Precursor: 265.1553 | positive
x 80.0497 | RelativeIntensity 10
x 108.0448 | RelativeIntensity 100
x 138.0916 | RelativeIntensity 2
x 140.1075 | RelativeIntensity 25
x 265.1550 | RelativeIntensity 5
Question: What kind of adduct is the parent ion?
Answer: [M+H]+
Question: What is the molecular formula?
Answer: C14H20N2O3
Question: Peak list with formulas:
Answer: 140.1075 C8H14NO+, 108.0448 C6H6NO+, 80.0497 C5H6N+
Question: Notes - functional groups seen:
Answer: carboxylic acid; amide; piperidine
Question: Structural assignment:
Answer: Cn1cccc1C(=O)N1CCCCC1CCC(=O)O
Question: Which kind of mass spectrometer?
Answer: Bruker timsTOF Pro 2
Question: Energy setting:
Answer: 20/40/60 eV combined
Question: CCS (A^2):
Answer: 156.8
